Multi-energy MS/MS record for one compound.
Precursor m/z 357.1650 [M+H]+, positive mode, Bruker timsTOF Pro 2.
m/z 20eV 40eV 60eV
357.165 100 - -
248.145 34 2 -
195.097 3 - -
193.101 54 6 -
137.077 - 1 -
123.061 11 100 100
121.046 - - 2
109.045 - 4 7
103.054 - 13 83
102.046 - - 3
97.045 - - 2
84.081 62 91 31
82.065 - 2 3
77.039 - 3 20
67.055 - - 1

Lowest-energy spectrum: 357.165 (C17H26FN2O3S+) on top. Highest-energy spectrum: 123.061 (C8H8F+) on top.
Q: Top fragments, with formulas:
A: 248.145 C15H19FNO+, 123.061 C8H8F+, 103.054 C8H7+, 84.081 C5H10N+, 77.039 C6H5+
Q: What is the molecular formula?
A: C17H25FN2O3S
Q: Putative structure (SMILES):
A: CC(CC(=O)N1CCC(N(C)S(C)(=O)=O)CC1)c1ccc(F)cc1
